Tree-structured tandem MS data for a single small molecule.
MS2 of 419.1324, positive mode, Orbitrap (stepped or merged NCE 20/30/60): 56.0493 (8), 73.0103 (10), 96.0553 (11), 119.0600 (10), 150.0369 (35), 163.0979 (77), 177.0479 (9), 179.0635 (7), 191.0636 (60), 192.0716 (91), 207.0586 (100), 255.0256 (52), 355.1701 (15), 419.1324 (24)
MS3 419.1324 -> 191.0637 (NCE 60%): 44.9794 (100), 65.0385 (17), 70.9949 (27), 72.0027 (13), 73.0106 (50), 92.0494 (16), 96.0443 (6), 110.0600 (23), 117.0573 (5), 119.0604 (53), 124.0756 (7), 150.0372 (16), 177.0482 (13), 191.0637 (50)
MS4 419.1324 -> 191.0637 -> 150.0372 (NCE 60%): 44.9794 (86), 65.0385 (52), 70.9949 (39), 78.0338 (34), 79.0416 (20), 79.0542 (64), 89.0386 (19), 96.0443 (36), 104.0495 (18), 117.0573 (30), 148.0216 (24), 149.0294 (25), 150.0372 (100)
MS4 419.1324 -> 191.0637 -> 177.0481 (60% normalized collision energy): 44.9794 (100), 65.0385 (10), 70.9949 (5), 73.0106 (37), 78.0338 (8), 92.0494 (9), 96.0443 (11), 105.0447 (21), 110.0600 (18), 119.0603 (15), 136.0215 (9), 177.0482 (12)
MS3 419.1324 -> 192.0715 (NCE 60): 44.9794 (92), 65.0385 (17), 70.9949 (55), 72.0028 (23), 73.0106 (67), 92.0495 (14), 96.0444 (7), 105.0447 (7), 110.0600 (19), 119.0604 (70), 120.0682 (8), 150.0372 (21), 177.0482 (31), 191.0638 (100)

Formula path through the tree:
C18H23N6O2S2+ -(C8H12N4O2S)-> C10H11N2S+ -(C2H3N)-> C8H8NS+
C18H23N6O2S2+ -(C8H12N4O2S)-> C10H11N2S+ -(CH2)-> C9H9N2S+
C18H23N6O2S2+ -(C8H11N4O2S)-> C10H12N2S+
adduct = [M+H]+
formula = C18H22N6O2S2
smiles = Cc1csc(-c2cc(S(=O)(=O)N3CCN(c4ncccn4)CC3)c(C)n2C)n1
